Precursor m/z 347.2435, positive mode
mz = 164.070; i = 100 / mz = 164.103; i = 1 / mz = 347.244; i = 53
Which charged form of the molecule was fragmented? [M+H]+. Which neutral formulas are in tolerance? C19H38OS2 (-0.5 ppm), C19H30N4O2 (-1.9 ppm), C18H34O6 (+2.0 ppm), C12H27FN10O (+2.6 ppm), C12H30N10S (-3.9 ppm); 8 CHNOPSFCl formulas within 5 ppm. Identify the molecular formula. C19H30N4O2. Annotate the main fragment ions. 164.070 C9H10NO2+. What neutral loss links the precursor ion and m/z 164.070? C10H21N3. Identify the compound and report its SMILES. CCOc1cc(C(=O)N2CCC(N3CCN(C)CC3)CC2)ccc1N. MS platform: Orbitrap ID-X. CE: 20% (normalized).
